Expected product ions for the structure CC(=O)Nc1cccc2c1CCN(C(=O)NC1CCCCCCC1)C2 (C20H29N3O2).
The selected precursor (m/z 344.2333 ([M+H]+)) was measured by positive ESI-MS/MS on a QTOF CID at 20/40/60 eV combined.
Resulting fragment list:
344.234 0.13 C20H30N3O2+, 234.124 0.34 C12H16N3O2+, 217.098 0.86 C12H13N2O2+, 191.118 0.32 C11H15N2O+, 174.092 0.42 C11H12NO+, 162.092 0.02 C10H12NO+, 132.081 1.00 C9H10N+, 131.073 0.03 C9H9N+, 130.065 0.04 C9H8N+, 120.081 0.07 C8H10N+
117.058 0.12 C8H7N+, 115.055 0.08 C9H7+, 105.070 0.03 C8H9+, 69.070 0.02 C5H9+
